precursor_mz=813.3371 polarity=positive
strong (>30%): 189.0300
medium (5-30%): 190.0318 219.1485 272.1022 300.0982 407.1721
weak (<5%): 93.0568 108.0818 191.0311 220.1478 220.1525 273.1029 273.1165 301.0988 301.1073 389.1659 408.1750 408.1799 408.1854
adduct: [2M+H]+
formula: C22H22N4O4
precursor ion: C44H45N8O8+
fragments: 300.0982 C15H14N3O4+; 272.1022 C14H14N3O3+; 219.1485 C13H19N2O+; 189.0300 C9H5N2O3+; 108.0818 C7H10N+
rdbe: 14
smiles: CN(C(=O)C1CCN(C(=O)c2ccc3[nH]nc(C(=O)O)c3c2)CC1)c1ccccc1
instrument: Bruker timsTOF Pro 2
collision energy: 60 eV
ccs: 288.7
